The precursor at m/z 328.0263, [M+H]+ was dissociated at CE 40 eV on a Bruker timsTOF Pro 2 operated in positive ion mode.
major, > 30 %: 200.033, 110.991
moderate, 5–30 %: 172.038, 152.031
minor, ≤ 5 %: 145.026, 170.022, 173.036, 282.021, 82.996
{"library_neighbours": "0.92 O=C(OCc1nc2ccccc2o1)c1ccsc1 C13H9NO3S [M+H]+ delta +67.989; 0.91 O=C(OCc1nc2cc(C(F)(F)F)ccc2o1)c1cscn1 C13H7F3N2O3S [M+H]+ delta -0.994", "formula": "C14H8F3NO3S", "fragments": "200.033 C9H5F3NO+, 172.038 C8H5F3N+, 170.022 C8H3F3N+", "smiles": "O=C(OCc1nc2cc(C(F)(F)F)ccc2o1)c1ccsc1"}
